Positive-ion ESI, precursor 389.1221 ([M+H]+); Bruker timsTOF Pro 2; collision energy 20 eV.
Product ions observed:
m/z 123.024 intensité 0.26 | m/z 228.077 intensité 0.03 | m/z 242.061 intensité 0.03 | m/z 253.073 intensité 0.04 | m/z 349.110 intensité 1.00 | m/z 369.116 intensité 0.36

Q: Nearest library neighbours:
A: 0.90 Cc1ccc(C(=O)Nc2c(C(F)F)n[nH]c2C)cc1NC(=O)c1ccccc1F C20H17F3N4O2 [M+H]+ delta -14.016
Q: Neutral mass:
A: 388.1147
Q: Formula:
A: C19H15F3N4O2
Q: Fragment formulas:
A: 369.116 C19H15F2N4O2+; 349.110 C19H14FN4O2+; 253.073 C13H9N4O2+; 123.024 C7H4FO+
Q: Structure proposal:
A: Cc1[nH]nc(C(F)F)c1NC(=O)c1cccc(NC(=O)c2ccc(F)cc2)c1
